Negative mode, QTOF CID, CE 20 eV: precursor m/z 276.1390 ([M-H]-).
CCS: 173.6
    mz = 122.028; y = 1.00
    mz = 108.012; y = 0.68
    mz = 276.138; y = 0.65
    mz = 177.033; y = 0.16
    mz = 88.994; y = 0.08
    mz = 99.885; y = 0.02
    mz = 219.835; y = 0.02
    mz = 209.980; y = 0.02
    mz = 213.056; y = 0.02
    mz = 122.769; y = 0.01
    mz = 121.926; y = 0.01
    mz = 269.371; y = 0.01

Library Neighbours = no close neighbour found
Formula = C11H23N3O3S
Fragments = 177.033 C5H9N2O3S-, 122.028 C3H8NO2S-, 108.012 C2H6NO2S-
Groups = sulfonamide; urea
Smiles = CCNS(=O)(=O)CCNC(=O)N(C)CC1CCC1
Name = 1-(cyclobutylmethyl)-3-[2-(ethylsulfamoyl)ethyl]-1-methylurea
